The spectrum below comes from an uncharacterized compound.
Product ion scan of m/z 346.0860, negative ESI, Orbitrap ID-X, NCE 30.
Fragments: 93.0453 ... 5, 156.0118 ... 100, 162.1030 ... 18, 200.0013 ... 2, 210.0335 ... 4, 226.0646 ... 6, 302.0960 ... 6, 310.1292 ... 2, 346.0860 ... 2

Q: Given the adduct [M-H]-, what is the neutral mass? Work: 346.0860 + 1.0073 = 347.0933 Da.
Exam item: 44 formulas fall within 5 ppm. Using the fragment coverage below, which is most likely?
C16H17N3O4S -2.0 ppm, 99%
C8H19ClFN7O3S -2.8 ppm, 99%
C15H15FN5O2P -4.2 ppm, 99%
Tied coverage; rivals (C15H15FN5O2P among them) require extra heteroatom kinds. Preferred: C16H17N3O4S, -2.0 ppm, RDBE 10.
Working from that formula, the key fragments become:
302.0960 C15H16N3O2S-, loss of carbon dioxide (CO2)
226.0646 C9H12N3O2S-, loss of C7H4O2
162.1030 C9H12N3-, loss of C7H4O4S
156.0118 C6H6NO2S-, loss of C10H10N2O2
93.0453 C5H5N2-, loss of C11H11NO4S
Fragments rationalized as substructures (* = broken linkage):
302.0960 *c1cccc(S(=O)(=O)NC2CCc3nc(C)ncc3C2)c1
226.0646 *S(=O)(=O)NC1CCc2nc(C)ncc2C1
162.1030 *NC1CCc2nc(C)ncc2C1
156.0118 *NS(=O)(=O)c1cccc(*)c1
Identified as C1CC(NS(=O)(=O)c2cccc(C(=O)O)c2)Cc2cnc(C)nc21 (molecular formula C16H17N3O4S).
